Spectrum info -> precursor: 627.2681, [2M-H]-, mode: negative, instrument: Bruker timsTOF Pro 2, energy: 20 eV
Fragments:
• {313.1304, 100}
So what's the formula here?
C16H18N4O3
